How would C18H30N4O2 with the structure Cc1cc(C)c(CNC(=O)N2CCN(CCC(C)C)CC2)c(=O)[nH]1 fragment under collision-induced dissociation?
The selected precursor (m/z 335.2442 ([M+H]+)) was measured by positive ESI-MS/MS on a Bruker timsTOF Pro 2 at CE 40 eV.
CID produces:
strong (>30%): 136.0764 157.1707
medium (5-30%): 108.0819
weak (<5%): 93.0583 114.1282
